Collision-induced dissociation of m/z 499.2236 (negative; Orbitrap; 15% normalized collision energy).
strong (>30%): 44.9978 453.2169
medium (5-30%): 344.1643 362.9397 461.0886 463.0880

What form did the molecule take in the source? [M+HCOO]-. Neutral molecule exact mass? 454.2256. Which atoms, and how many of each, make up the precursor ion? C30H31N2O5-. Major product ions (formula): 453.2169 C29H29N2O3-; 344.1643 C23H22NO2-. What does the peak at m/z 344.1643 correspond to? C23H22NO2-. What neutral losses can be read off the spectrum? CH2O2 (formic acid from the adduct) to 453.2169. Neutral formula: C29H30N2O3. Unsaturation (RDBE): 16. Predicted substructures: amide; benzene ring. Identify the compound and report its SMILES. Cc1ccc(C(NC(=O)Cc2ccc(OCc3c(C)noc3C)cc2)c2ccccc2)c(C)c1.
